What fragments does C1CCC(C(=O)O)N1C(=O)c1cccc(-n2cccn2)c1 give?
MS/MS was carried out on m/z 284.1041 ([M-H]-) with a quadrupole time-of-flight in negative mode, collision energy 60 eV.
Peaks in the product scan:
67.0293 (59), 114.0343 (24), 115.0423 (100), 141.0460 (20), 143.0613 (13), 158.0606 (11), 169.0403 (13), 213.1024 (10)
Ion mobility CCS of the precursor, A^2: 165.7
